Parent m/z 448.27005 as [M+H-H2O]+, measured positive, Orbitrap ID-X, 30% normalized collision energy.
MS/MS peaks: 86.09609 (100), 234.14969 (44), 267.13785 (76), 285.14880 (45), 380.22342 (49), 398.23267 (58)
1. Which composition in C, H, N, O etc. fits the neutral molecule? C25H39NO7
2. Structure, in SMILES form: COC1CC(=O)C23C(=O)NC(CC(C)C)C2C(C)=C(C)C(OO)C3C=C(C)CCC(O)C1O
